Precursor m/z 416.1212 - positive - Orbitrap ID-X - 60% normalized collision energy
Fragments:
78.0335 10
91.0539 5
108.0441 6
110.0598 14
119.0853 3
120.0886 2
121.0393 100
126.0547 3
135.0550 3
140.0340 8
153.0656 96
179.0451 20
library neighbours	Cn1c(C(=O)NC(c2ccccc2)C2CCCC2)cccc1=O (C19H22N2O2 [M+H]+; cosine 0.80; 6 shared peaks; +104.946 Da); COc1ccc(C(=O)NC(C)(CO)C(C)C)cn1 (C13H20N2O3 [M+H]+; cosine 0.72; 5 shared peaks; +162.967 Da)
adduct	[M+H]+
neutral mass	415.1144
formula	C21H16F3N3O3
groups	amide; imide; methoxy; urea; benzene ring; pyridine; trifluoromethyl
smiles	COc1ccncc1C(=O)NC(=O)Nc1ccc(-c2ccccc2)c(C(F)(F)F)c1
name	S1P1 Agonist III
